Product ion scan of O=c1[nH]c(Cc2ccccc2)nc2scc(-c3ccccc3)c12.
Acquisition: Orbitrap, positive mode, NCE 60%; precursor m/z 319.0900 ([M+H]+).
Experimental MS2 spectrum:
91.0538 : 84 "C7H7+", 115.0540 : 3, 130.0648 : 19, 131.0488 : 3, 131.0600 : 4, 140.0492 : 12, 147.0259 : 20, 158.0597 : 8, 169.0520 : 10, 174.0369 : 14, 175.0210 : 10, 184.0213 : 7, 186.0134 : 3, 186.0369 : 7, 202.0318 : 60, 214.0319 : 100, 241.0430 : 10 "C13H9N2OS+", 319.0898 : 5 "C19H15N2OS+"
